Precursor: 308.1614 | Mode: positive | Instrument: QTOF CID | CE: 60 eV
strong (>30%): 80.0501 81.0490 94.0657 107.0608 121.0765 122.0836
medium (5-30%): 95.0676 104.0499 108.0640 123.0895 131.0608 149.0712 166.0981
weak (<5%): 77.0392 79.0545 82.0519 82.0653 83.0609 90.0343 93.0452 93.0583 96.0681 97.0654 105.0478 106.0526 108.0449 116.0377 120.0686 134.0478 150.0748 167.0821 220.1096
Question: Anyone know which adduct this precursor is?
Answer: [M+H]+
Question: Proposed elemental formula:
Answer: C15H21N3O4
Question: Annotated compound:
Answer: rac-2-{3-[(1R,2R)-2-(1-methyl-1H-imidazol-5-yl)cyclopropaneamido]oxan-3-yl}acetic acid
Question: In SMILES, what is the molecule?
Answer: Cn1cncc1C1CC1C(=O)NC1(CC(=O)O)CCCOC1
